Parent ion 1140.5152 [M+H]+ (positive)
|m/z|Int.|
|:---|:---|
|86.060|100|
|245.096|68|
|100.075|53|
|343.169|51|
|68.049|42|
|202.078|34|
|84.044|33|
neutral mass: 1139.5063
formula: C58H73N7O17
class: Carboxylic acids and derivatives / Amino acids, peptides, and analogues
smiles: CCCCCOc1ccc(-c2ccc(-c3ccc(C(=O)NC4CC(O)C(O)NC(=O)C5C(O)C(C)CN5C(=O)C(C(C)O)NC(=O)C(C(O)C(O)c5ccc(O)cc5)NC(=O)C5CC(O)CN5C(=O)C(C(C)O)NC4=O)cc3)cc2)cc1
name: Anidulafungin
instrument: Orbitrap ID-X
collision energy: stepped or merged NCE 15/20/60
